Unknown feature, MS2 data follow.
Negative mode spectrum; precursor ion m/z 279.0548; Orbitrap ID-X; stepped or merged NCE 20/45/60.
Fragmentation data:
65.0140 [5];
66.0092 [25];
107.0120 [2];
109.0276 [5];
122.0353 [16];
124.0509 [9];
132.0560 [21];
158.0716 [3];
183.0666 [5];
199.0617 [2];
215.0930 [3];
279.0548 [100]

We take [M-H]-, so the intact neutral weighs 279.0548 + 1.0073 = 280.0621 Da.
Mass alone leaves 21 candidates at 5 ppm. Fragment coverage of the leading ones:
C8H10F2N4O5 +0.5 ppm, 86%
C11H12N4O3S -3.3 ppm, 100%
C11H9FN4O4 +4.6 ppm, 97%
C11H12N4O3S (-3.3 ppm, RDBE 8) gives the best fit to the product ions.
Reading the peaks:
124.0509 C5H6N3O-, loss of C6H5NO2S
122.0353 C5H4N3O-, loss of C6H7NO2S
109.0276 C4H3N3O-, loss of C7H8NO2S
65.0140 C3HN2-, loss of C8H10N2O3S
Pieces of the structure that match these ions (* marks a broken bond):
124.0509 *Nc1cc(OC)ncn1
122.0353 *Nc1cc(OC)ncn1
109.0276 *Nc1cc(O*)ncn1
The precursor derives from sulfamonomethoxine (C11H12N4O3S), SMILES COc1cc(NS(=O)(=O)c2ccc(N)cc2)ncn1.
Likely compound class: Benzene and substituted derivatives / Benzenesulfonamides
